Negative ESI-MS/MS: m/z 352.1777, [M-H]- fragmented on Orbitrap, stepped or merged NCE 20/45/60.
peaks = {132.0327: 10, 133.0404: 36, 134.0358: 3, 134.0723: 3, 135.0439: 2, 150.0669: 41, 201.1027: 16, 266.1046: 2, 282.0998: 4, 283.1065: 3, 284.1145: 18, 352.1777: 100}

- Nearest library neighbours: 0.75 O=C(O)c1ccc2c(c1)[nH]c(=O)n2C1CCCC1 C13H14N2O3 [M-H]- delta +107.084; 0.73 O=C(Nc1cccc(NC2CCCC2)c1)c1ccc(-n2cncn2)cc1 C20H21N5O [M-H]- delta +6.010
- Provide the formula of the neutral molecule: C19H23N5O2
- Can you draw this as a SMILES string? CC(C)c1cc(NC(=O)c2ccc3c(c2)[nH]c(=O)n3C2CCCC2)n[nH]1
